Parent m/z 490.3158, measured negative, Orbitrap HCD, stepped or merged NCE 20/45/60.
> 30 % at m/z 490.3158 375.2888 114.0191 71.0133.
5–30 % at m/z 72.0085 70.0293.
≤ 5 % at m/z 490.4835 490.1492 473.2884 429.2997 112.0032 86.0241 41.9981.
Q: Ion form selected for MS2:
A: [M-H]-
Q: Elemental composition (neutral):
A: C28H45NO6
Q: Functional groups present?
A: carboxylic acid; ester; primary amine; steroid-type tetracycle
Q: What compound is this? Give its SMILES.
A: CC(CCC(=O)O)C1CCC2C3CCC4CC(OC(=O)C(N)CC(=O)O)CCC4(C)C3CCC12C
Q: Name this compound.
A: alpha-2,3-sialyltransferase-IN-1
